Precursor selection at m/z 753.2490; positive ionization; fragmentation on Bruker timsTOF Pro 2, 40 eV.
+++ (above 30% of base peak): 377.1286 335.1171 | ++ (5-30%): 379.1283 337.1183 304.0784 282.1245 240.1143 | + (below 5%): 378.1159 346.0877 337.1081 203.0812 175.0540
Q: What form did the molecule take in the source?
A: [2M+H]+
Q: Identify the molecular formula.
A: C17H20N4O4S
Q: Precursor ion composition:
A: C34H41N8O8S2+
Q: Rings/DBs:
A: 10
Q: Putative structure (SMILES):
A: CNS(=O)(=O)c1cc(C(=O)Nc2ccc3c(c2)CCN3C(C)=O)n(C)c1
